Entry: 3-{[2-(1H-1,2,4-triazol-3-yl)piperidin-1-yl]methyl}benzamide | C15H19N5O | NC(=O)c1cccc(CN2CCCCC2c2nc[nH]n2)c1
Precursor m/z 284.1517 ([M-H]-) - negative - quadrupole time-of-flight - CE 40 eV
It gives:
High, above 30% of base peak	94.041 [C4H4N3-]; 284.152 [C15H18N5O-]
Mid, 5-30%	81.032; 93.020 [C3HN4-]; 116.049 [C8H6N-]; 149.085; 241.144 [C14H17N4-]; 266.140 [C15H16N5-]
